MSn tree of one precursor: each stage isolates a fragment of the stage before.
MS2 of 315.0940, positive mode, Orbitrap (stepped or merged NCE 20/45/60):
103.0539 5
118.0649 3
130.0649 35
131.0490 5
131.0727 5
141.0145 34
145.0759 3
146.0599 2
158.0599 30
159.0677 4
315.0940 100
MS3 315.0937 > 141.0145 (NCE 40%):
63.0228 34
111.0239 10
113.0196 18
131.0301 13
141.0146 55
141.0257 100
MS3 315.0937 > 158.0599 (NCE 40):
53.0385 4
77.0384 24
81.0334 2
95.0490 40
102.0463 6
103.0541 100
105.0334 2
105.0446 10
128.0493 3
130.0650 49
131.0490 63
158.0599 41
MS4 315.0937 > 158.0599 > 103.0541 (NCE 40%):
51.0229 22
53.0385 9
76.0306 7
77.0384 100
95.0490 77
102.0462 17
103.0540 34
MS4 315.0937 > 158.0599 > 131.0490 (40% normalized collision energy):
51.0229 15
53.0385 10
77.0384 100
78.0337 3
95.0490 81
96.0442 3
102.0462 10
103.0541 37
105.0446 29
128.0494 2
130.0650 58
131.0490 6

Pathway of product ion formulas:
C17H13F2N2O2+ -(C10H10N2O)-> C7H3F2O+
C17H13F2N2O2+ -(C7H5F2NO)-> C10H8NO+ -(C2HNO)-> C8H7+
C17H13F2N2O2+ -(C7H5F2NO)-> C10H8NO+ -(CHN)-> C9H7O+
Ionized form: [M+H]+. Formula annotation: C17H12F2N2O2. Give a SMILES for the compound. O=C(NCc1ccc(-c2ccoc2)nc1)c1c(F)cccc1F.
